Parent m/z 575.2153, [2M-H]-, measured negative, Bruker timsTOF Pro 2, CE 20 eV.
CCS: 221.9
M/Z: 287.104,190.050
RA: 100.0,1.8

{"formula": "C15H16N2O4", "rdbe": "9", "smiles": "CCc1ocnc1C(=O)Nc1cccc(CCC(=O)O)c1"}
